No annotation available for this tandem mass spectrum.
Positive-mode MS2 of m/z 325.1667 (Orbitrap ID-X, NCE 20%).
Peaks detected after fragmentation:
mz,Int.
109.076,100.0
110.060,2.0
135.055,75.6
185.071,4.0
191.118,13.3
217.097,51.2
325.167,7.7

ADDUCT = [M+H]+
FORMULA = C18H20N4O2
SMILES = COCCn1cc(NC(=O)NCc2ccccn2)c2ccccc21
